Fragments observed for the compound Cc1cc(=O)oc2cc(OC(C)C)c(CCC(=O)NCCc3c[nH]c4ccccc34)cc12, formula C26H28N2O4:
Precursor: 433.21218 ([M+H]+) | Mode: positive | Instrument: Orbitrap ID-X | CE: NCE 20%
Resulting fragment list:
above 30% of base peak:
144.08079 [C10H10N+], 231.06526 [C13H11O4+], 161.10734 [C10H13N2+], 391.16562 [C23H23N2O4+]
5-30%:
186.12777, 433.21265 [C26H29N2O4+]
below 5%:
273.11261 [C16H17O4+], 203.15431, 248.09174 [C13H14NO4+]
